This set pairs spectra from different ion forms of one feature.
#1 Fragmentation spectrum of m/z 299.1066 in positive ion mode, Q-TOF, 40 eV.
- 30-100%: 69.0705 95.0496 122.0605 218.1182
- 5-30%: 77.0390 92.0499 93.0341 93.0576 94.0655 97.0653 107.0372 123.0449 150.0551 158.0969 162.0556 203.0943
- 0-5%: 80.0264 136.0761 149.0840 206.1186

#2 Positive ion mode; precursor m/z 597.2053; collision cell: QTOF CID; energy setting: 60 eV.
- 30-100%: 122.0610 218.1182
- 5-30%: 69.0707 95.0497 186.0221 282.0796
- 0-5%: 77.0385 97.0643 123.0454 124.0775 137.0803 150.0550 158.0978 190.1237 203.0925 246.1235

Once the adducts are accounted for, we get 298.0993 from 299.1066 as [M+H]+; 298.0990 from 597.2053 as [2M+H]+.
{"formula": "C13H18N2O4S", "fragments": "from the [2M+H]+ precursor, 282.0796 C13H16NO4S+; 218.1182 C13H16NO2+; 186.0221 C7H8NO3S+; 122.0610 C7H8NO+; 95.0497 C6H7O+", "smiles": "COc1ccc(S(N)(=O)=O)cc1NC(=O)C1CCCC1", "name": "N-(2-methoxy-5-sulfamoylphenyl)cyclopentanecarboxamide"}
